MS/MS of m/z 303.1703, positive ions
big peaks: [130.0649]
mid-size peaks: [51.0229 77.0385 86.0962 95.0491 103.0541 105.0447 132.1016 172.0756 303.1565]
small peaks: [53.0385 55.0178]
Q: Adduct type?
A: [M+H]+
Q: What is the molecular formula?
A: C17H22N2O3
Q: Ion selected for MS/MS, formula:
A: C17H23N2O3+
Q: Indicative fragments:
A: 130.0649 = indolylmethyl (quinolinium); 77.0385 = phenyl
Q: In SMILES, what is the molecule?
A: OC(=O)C(CCCC)NC(=O)CCc1c[nH]c2ccccc12
Q: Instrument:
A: Orbitrap ID-X, MSn scans merged into one pseudo-MS2
Q: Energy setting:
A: merged NCE 20/30/40/60
